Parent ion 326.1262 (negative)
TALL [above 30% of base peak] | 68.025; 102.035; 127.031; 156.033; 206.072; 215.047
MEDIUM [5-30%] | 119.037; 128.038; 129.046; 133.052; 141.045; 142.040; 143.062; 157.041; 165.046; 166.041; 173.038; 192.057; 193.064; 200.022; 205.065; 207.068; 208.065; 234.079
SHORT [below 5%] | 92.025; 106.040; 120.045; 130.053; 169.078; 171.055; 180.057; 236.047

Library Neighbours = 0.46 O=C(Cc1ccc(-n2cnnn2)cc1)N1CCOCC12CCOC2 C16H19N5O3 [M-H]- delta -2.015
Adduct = [M-H]-
Formula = C16H17N5O3
Fragments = 234.079 C13H8N5-, 215.047 C11H7N2O3-, 141.045 C9H5N2-, 119.037 C5H3N4-, 68.025 C2H2N3-
Name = methyl 1-methyl-3-[2-(1H-1,2,4-triazol-1-yl)propanamido]-1H-indole-2-carboxylate
Smiles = n1cnn(C(C)C(=O)Nc2c(C(=O)OC)n(C)c3ccccc23)c1
Instrument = Bruker timsTOF Pro 2
Collision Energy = 60 eV
Ccs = 175.2
